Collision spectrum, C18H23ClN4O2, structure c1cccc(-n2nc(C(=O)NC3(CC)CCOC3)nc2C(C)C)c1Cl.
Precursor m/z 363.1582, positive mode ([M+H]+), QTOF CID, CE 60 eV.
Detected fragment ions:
mz = { 151.0066, 99.0005, 248.0599, 111.0004, 139.0072, 179.0018, 266.0695, 123.0007 };
intensity = { 100, 33, 30, 26, 11, 8, 5, 4 };
